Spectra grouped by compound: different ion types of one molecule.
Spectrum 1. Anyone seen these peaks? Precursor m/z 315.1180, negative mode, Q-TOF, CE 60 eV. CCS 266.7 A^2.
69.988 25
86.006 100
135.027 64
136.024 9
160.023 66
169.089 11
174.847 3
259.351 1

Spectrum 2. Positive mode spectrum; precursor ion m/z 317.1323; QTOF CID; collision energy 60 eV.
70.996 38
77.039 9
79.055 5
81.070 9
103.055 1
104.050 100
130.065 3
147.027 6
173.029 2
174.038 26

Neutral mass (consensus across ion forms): 316.1253 from 315.1180 as [M-H]-, 316.1250 from 317.1323 as [M+H]+
Q: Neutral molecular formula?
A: C17H20N2O2S
Q: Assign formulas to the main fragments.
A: from the [M+H]+ precursor, 174.038 C10H8NS+, 104.050 C7H6N+, 81.070 C6H9+, 79.055 C6H7+, 77.039 C6H5+
Q: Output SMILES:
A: O=C(O)C1CCCCC1NCc1csc(-c2ccccc2)n1
